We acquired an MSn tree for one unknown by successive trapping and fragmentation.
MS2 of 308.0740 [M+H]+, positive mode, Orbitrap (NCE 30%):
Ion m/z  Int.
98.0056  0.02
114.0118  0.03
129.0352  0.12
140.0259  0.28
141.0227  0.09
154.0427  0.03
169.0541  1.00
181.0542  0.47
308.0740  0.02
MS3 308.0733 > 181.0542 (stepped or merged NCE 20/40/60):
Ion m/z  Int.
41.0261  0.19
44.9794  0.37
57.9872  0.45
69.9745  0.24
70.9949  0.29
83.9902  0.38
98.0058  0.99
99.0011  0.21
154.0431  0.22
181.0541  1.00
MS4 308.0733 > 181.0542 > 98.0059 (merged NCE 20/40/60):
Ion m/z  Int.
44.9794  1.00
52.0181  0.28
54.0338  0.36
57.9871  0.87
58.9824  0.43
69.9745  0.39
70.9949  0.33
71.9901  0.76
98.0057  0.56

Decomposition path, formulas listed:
C13H15ClN5S+ -(C6H6ClN)-> C7H9N4S+
formula: C13H14ClN5S
smiles: CCn1c(CNc2ccc(Cl)cc2)nnc1SCC#N
